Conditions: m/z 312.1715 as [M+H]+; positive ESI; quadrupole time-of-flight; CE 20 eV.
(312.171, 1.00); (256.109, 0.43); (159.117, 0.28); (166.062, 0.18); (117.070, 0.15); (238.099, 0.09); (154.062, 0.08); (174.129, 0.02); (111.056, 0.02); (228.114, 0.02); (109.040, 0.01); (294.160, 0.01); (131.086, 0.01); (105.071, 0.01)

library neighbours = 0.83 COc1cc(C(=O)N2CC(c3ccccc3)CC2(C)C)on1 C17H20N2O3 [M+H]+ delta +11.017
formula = C18H21N3O2
precursor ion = C18H22N3O2+
fragments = 256.109 C14H14N3O2+, 238.099 C14H12N3O+, 166.062 C7H8N3O2+, 159.117 C12H15+, 117.070 C9H9+
name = 4-(2,2-dimethyl-4-phenylpyrrolidine-1-carbonyl)-2-methoxypyrimidine
smiles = COc1nccc(C(=O)N2CC(c3ccccc3)CC2(C)C)n1
